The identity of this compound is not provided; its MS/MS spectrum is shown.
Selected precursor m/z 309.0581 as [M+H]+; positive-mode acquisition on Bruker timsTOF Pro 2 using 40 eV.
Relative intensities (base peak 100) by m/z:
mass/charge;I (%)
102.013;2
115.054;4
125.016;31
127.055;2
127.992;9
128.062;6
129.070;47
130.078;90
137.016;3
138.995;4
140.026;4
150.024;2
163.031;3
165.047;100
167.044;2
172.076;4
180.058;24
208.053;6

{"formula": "C13H13ClN4OS", "smiles": "C1CC(c2ccccc2Cl)N(C(=O)Nc2cnns2)C1"}
